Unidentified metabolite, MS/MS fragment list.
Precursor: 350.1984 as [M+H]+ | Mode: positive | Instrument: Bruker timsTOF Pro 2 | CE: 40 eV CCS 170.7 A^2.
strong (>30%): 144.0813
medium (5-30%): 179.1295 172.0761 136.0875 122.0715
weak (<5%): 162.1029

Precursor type [M+H]+; M(neutral) = 350.1984 - 1.0073 = 349.1911 Da.
There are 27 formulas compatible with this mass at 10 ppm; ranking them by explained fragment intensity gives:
C17H24FN5O2 -0.8 ppm, 100%
C20H23N5O +2.5 ppm, 100%
C19H27NO5 +6.3 ppm, 100%
Tie-break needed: C20H23N5O = C19H27NO5 on fragment coverage. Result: C20H23N5O (+2.5 ppm, RDBE 12).
Main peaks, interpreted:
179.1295 C9H15N4+, loss of C11H9NO
172.0761 C11H10NO+, loss of C9H14N4
162.1029 C9H12N3+, loss of C11H12N2O
144.0813 C10H10N+, loss of C10H14N4O
136.0875 C7H10N3+, loss of C13H14N2O
122.0715 C6H8N3+, loss of C14H16N2O
The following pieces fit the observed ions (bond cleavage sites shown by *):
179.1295 *N1CCCN(c2cccnn2)CC1
172.0761 *C(=O)Cc1cn(C)c2ccccc12
162.1029 *CCCN(CC*)c1cccnn1
144.0813 *Cc1cn(C)c2ccccc12
The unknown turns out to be 2-(1-methyl-1H-indol-3-yl)-1-[4-(pyridazin-3-yl)-1,4-diazepan-1-yl]ethan-1-one; its formula is C20H23N5O and its SMILES is Cn1cc(CC(=O)N2CCCN(c3cccnn3)CC2)c2ccccc21.
